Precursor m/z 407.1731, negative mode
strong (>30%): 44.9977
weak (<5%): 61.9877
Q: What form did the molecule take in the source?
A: [M+HCOO]-
Q: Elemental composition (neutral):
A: C21H22N4O2
Q: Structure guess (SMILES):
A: C(O)(c1ccccc1)C1CCN(C(=O)c2ccc(-n3cnnc3)cc2)CC1
Q: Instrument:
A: Orbitrap ID-X
Q: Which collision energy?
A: NCE 60%
